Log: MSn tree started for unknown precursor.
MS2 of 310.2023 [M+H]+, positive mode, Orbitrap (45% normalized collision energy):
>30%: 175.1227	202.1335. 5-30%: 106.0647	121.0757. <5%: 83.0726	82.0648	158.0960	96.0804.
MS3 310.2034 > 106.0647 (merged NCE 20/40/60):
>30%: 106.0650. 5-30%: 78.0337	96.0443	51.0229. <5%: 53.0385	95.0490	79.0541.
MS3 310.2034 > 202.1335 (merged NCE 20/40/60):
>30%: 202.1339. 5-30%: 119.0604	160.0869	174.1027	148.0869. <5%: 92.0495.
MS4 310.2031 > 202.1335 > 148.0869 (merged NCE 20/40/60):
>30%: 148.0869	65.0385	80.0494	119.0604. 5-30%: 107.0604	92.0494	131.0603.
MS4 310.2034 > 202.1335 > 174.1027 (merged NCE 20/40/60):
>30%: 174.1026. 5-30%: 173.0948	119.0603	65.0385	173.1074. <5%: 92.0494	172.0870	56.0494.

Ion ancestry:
C18H24N5+ -(C11H16N4)-> C7H8N+
C18H24N5+ -(C6H8N2)-> C12H16N3+ -(C4H6)-> C8H10N3+
C18H24N5+ -(C6H8N2)-> C12H16N3+ -(C2H4)-> C10H12N3+
1. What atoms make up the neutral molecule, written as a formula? C18H23N5
2. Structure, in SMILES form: C1CCc2ncnc(NC3CCCN(Cc4ccccn4)C3)c21
3. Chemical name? N-{5H,6H,7H-CYCLOPENTA[D]PYRIMIDIN-4-YL}-1-[(PYRIDIN-2-YL)METHYL]PIPERIDIN-3-AMINE
